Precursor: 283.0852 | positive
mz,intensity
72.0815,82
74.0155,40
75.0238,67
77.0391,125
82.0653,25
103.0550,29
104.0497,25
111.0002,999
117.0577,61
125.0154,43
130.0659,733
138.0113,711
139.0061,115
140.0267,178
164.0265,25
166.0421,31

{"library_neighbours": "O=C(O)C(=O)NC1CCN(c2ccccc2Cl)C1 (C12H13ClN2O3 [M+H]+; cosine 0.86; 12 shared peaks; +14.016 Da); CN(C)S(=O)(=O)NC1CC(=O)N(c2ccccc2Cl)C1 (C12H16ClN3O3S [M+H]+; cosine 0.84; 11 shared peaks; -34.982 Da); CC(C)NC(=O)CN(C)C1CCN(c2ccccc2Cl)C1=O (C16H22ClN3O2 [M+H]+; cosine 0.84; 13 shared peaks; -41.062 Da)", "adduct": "[M+H]+", "formula": "C13H15ClN2O3", "fragments": "140.0267 C7H7ClN+, 138.0113 C7H5ClN+, 130.0659 C9H8N+, 117.0577 C8H7N+, 111.0002 C6H4Cl+, 77.0391 C6H5+, 75.0238 C6H3+, 72.0815 C4H10N+", "smiles": "CN(CC(=O)O)C1CCN(c2ccccc2Cl)C1=O", "instrument": "Bruker timsTOF Pro 2", "collision_energy": "60 eV", "ccs": "160.0"}
